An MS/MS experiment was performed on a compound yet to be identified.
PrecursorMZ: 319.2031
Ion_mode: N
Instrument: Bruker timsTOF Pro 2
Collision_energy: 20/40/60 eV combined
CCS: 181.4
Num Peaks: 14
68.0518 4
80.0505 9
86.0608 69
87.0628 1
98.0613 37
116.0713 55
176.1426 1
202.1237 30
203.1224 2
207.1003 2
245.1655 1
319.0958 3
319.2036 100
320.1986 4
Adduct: [M-H]-
Neutral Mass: 320.2100
Precursor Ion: C18H27N2O3-
Fragments: 202.1237 C13H16NO-; 116.0713 C5H10NO2-; 98.0613 C5H8NO-; 86.0608 C4H8NO-; 80.0505 C5H6N-
Formula: C18H28N2O3
Rdbe: 6
Groups: alcohol; urea; benzene ring; morpholine
Smiles: N1(C(=O)NC(c2ccc(CC)cc2)C(C)C)CCOC(CO)C1
